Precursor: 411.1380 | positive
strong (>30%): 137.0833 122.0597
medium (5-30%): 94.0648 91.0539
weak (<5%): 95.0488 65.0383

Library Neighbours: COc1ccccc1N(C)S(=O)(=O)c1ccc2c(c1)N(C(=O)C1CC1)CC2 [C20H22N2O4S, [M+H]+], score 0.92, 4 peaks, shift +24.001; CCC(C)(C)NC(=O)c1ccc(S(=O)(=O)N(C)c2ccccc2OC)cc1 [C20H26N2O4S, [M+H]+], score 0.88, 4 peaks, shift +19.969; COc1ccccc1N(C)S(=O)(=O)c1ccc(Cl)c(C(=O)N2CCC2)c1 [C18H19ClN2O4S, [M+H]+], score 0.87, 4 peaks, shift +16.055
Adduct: [M+H]+
Formula: C22H22N2O4S
Fragments: 137.0833 C8H11NO+; 122.0597 C7H8NO+; 94.0648 C6H8N+; 91.0539 C7H7+
Diagnostic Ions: 91.0539 = benzyl/tropylium
Groups: amide; methoxy; aniline nitrogen; sulfonamide; benzene ring
Smiles: COc1ccccc1N(C)S(=O)(=O)c1ccc(C(=O)NCc2ccccc2)cc1
Instrument: Orbitrap ID-X
Collision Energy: NCE 15/20/60 merged
